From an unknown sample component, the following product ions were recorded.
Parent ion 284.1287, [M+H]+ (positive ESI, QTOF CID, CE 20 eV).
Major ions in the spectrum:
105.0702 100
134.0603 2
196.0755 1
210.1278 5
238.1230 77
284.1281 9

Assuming [M+H]+, subtracting the adduct gives 284.1287 - 1.0073 = 283.1214 Da for the neutral.
formula_candidates=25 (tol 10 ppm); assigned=C17H17NO3; error=+2.0 ppm; rdbe=10
Fragment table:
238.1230 C16H16NO+, loss of formic acid (or H2O + CO) (CH2O2)
210.1278 C15H16N+, loss of C2H2O3
105.0702 C8H9+, loss of C9H9NO3
The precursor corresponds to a C17H17NO3 species with structure Cc1ccc(CC(=O)Nc2cccc(CC(=O)O)c2)cc1.
